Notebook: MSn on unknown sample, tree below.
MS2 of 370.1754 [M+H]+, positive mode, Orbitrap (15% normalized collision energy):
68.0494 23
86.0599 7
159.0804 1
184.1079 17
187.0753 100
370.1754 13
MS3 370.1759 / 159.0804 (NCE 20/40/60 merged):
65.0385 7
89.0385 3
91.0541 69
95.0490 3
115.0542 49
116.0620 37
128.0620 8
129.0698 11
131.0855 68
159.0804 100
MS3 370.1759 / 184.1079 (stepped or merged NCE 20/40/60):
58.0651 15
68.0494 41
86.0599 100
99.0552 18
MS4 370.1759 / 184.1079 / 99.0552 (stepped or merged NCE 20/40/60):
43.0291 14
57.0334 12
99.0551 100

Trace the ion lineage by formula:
C20H24N3O4+, minus C9H13N3O3 gives C11H11O+
C20H24N3O4+, minus C12H10O2 gives C8H14N3O2+, minus C4H7NO gives C4H7N2O+
FORMULA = C20H23N3O4
SMILES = CCc1nnc(C2CC(O)CN2C(=O)Cc2coc3cc(C)c(C)cc23)o1
